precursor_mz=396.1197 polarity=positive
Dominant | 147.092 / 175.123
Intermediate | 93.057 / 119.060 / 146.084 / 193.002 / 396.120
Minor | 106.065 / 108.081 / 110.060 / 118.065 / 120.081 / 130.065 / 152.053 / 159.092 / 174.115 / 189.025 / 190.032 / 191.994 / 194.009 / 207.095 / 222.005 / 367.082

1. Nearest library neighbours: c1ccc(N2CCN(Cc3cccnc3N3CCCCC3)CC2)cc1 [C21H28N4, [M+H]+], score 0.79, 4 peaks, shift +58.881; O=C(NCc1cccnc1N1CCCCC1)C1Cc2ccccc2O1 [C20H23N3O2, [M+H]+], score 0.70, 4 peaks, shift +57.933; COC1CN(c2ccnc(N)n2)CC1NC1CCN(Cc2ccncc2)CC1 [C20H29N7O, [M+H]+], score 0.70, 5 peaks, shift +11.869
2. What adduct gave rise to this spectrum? [M]+
3. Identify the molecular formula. C21H22N3OS2+
4. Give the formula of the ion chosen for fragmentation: C21H22N3OS2+
5. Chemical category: Benzothiazoles
6. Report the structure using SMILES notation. CCn1c(=Cc2cccc[n+]2CC)sc(=C2Sc3ccccc3N2C)c1=O
7. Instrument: Orbitrap ID-X
8. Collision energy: NCE 20/45/60 merged
